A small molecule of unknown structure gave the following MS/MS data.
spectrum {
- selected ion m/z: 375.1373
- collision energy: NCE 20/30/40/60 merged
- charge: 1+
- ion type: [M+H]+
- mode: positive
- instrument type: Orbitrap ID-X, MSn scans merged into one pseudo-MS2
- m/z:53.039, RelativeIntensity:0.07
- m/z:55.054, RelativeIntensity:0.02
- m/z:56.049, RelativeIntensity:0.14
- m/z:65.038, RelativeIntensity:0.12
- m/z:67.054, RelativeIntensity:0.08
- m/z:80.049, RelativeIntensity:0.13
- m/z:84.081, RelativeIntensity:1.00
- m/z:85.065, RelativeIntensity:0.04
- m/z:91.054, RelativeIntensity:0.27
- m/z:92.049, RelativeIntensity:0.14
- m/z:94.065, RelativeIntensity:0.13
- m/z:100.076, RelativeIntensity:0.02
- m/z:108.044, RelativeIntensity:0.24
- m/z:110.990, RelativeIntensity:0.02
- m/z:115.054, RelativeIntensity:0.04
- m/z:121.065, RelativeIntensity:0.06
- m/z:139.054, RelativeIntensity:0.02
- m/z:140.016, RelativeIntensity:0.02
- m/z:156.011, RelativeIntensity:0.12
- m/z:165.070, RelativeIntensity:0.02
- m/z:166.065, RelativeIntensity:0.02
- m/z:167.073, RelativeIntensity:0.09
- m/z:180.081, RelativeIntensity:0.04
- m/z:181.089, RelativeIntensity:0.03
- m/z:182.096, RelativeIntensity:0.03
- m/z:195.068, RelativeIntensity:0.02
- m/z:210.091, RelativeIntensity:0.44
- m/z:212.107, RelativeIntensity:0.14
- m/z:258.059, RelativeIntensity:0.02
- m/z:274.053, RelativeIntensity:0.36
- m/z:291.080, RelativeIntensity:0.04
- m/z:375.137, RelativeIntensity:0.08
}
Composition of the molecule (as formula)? C19H22N2O4S
Functional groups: amide; sulfonamide; benzene ring
Any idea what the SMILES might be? O=C(Cc1ccccc1)Nc1ccc(S(=O)(=O)NCC2CCCO2)cc1
Common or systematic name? 2-phenyl-N-(4-{[(tetrahydro-2-furanylmethyl)amino]sulfonyl}phenyl)acetamide
